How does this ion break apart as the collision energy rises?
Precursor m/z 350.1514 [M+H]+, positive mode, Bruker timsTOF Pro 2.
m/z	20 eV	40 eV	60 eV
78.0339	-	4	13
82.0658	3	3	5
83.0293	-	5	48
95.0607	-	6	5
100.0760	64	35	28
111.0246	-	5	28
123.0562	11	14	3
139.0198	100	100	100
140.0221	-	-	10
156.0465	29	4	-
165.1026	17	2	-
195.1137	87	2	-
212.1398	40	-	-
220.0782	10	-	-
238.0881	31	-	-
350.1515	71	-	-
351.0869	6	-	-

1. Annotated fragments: 238.0881 C12H13FNO3+, 220.0782 C12H11FNO2+, 212.1398 C10H18N3O2+, 165.1026 C9H13N2O+, 156.0465 C7H7FNO2+, 139.0198 C7H4FO2+, 111.0246 C6H4FO+, 100.0760 C5H10NO+
2. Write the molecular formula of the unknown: C17H20FN3O4
3. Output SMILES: CC(C)c1noc(C2(NC(=O)c3cccc(F)c3O)CCOCC2)n1
